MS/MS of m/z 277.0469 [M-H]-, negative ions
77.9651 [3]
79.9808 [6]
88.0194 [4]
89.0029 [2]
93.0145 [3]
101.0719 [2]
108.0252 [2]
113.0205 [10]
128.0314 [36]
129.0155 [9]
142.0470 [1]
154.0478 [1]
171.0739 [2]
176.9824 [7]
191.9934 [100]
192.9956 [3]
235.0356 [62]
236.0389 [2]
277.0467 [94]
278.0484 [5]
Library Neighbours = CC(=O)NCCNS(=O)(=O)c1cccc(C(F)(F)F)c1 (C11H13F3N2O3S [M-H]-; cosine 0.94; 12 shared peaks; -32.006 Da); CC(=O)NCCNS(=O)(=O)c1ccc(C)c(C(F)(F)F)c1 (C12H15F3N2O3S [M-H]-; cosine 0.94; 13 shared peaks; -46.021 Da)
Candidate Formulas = C10H12F2N2O3S (+1.8 ppm), C6H16Cl2N4O4 (-2.5 ppm), C7H11ClN6O4 (+4.1 ppm), C12H10F4O3 (-8.7 ppm); 52 CHNOPSFCl formulas within 10 ppm
Formula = C10H12F2N2O3S
Smiles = N(CCNC(C)=O)S(=O)(=O)c1ccc(F)c(F)c1
Instrument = Bruker timsTOF Pro 2
Collision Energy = stepped 20/40/60 eV
Ccs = 158.9
